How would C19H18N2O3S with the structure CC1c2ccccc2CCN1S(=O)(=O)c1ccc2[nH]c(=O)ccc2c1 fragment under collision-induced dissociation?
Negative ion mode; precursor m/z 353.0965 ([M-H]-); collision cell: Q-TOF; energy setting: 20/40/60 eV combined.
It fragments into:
{"mz": [143.038, 353.097, 159.033, 114.035, 142.030, 207.001],
 "RelativeIntensity": [100, 99, 17, 10, 6, 5],
 "ion": ["C9H5NO-", "C19H17N2O3S-", "", "C8H4N-", "C9H4NO-", ""]}
CCS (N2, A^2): 183.7
